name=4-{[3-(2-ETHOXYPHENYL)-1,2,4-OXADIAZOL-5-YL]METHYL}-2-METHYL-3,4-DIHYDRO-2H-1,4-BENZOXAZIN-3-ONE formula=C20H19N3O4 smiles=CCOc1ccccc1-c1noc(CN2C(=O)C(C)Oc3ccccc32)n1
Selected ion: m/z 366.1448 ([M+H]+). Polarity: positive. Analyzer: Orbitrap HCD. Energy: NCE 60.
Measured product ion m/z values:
DOMINANT (30-100%): m/z 120.0440 [C7H6NO+] / 148.0753 [C9H10NO+]
INTERMEDIATE (5-30%): m/z 131.0488 [C9H7O+]
MINOR (0-5%): m/z 103.0538 [C8H7+] / 107.0487 [C7H7O+] / 120.0804 [C8H10N+] / 121.0643 [C8H9O+]
